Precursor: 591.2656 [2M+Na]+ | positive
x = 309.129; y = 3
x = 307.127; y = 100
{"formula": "C13H20N2O5", "precursor_ion": "C26H40N4NaO10+", "instrument": "Bruker timsTOF Pro 2", "collision_energy": "20 eV", "ccs": "247.1"}
